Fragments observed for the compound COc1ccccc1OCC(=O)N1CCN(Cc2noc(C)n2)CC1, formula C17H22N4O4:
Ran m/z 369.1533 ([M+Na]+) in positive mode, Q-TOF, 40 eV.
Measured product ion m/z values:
BEGIN PEAKS
137.0603=100 "C8H9O2+"
97.0759=89 "C5H9N2+"
263.1399=83
122.0365=74 "C5H4N3O+"
99.0914=63 "C5H11N2+"
84.0684=54 "C4H8N2+"
70.0651=48 "C4H8N+"
112.0999=38 "C6H12N2+"
111.0923=38 "C6H11N2+"
140.0941=31 "C7H12N2O+"
125.0716=26 "C6H9N2O+"
82.0645=26 "C5H8N+"
208.0978=24 "C11H14NO3+"
98.0836=14 "C5H10N2+"
98.0585=9 "C3H9NNaO+"
84.0801=8 "C5H10N+"
111.0680=7
146.0343=6 "C7H4N3O+"
83.0731=6 "C5H9N+"
133.0275=6 "C8H5O2+"
END PEAKS
Ion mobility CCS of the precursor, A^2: 187.1
